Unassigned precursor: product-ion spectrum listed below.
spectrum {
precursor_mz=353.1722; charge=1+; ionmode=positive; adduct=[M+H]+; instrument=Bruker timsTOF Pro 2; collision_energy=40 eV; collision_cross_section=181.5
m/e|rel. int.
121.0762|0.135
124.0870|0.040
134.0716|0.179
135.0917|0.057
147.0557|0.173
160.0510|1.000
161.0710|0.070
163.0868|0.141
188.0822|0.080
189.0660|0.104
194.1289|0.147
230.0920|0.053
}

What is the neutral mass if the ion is [M+H]+? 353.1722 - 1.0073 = 352.1649 Da.
10 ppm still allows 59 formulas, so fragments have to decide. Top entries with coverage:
C18H20N6O2 +0.4 ppm, 100%
C15H21FN6O3 -2.8 ppm, 100%
C13H21ClN10 +2.9 ppm, 100%
C16H25N4O3P -4.3 ppm, 100%
C17H25ClN4O2 -4.8 ppm, 98%
NOTE: C18H20N6O2 and C13H21ClN10 tie on coverage -> reporting C18H20N6O2 (+0.4 ppm, RDBE 12)
Candidate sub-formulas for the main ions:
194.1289 C10H16N3O+, loss of C8H5N3O
163.0868 C9H11N2O+, loss of C9H10N4O
160.0510 C8H6N3O+, loss of C10H15N3O
147.0557 C8H7N2O+, loss of C10H14N4O
134.0716 C7H8N3+, loss of C11H13N3O2
These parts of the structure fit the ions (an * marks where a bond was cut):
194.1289 *C1CCC(=O)N(C)C1c1ccnn1C
160.0510 *C(=O)Nc1nc2ccccc2[nH]1
134.0716 *Nc1nc2ccccc2[nH]1
Pretty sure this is CN1C(=O)CCC(C(=O)Nc2nc3ccccc3[nH]2)C1c1ccnn1C - formula checks out as C18H20N6O2.
